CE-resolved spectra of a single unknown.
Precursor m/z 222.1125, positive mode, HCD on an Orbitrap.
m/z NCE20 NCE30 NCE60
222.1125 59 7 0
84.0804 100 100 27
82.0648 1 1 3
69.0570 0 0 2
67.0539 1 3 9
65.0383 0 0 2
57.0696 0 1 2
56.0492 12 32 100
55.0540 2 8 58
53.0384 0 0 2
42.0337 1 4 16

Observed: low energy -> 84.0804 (C5H10N+) base peak; high energy -> 56.0492 (C3H6N+) base peak.
Precursor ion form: [M+H]+. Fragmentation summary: 84.0804 C5H10N+; 56.0492 C3H6N+; 55.0540 C4H7+; 42.0337 C2H4N+. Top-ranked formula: C12H15NO3. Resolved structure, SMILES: O=C(O)c1ccc(OC2CCNCC2)cc1. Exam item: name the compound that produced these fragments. 4-(4-piperidinyloxy)benzoic acid.
